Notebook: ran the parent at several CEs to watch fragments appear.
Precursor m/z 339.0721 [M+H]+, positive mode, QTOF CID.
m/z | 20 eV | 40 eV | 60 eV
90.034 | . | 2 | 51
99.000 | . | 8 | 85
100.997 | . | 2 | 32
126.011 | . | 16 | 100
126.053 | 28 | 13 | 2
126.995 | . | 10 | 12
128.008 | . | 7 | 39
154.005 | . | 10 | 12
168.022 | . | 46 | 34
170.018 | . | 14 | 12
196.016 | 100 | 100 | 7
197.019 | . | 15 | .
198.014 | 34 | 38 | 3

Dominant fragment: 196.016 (C9H7ClNO2+) at low energy, 126.011 (C6H5ClN+) at high energy.
fragments: 196.016 C9H7ClNO2+, 168.022 C8H7ClNO+, 154.005 C7H5ClNO+, 126.053 C4H7F3N+, 126.011 C6H5ClN+, 90.034 C6H4N+
formula: C13H14ClF3N2O3
smiles: CC(=O)Nc1ccc(Cl)c(C(=O)N(CCO)CC(F)(F)F)c1
